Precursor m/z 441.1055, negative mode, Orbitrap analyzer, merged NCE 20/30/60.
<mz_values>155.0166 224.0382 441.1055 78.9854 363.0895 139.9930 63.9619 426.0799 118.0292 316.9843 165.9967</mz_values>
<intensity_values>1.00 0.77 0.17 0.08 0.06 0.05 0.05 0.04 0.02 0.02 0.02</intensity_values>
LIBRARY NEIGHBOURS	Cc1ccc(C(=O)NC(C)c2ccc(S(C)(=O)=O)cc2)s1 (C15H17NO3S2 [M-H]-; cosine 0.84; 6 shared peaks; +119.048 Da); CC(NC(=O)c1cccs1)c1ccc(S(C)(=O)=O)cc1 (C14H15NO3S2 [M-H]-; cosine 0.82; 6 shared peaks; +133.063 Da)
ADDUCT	[M-H]-
FORMULA	C21H19FN4O4S
FRAGMENTS	426.0799 C20H15FN4O4S-, 224.0382 C10H10NO3S-, 155.0166 C7H7O2S-, 78.9854 CH3O2S-, 63.9619 O2S-
SMILES	O=C1N(Cc2ccn(-c3ccccc3F)n2)C(=O)NC1(C)c1ccc(S(C)(=O)=O)cc1
